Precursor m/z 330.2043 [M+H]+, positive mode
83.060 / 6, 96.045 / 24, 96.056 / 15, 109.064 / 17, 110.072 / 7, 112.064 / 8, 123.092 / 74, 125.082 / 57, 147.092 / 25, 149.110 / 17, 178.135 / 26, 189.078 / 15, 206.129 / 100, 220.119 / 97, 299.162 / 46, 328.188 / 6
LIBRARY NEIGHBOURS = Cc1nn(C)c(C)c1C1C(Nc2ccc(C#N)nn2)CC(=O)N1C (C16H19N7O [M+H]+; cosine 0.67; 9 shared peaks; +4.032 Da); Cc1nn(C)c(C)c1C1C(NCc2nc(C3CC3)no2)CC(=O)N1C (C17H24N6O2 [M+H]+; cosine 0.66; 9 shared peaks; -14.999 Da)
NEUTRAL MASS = 329.1964
FORMULA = C16H23N7O
NEUTRAL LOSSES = CH5N (methylamine) to 299.162
RDBE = 9
SMILES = c1(C)nn(C)c(C)c1C1C(NCc2nccc(N)n2)CC(=O)N1C
INSTRUMENT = Bruker timsTOF Pro 2
COLLISION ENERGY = stepped 20/40/60 eV
CCS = 179.1
